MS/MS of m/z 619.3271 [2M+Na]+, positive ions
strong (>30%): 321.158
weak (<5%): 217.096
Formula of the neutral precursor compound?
C18H22N2O2
Fragment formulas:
321.158 C18H22N2NaO2+
Translate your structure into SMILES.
O=C(NCc1ccc2ccccc2c1)N1CCCC(CO)C1
MS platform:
Bruker timsTOF Pro 2
CE:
40 eV
Collision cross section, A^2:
236.1
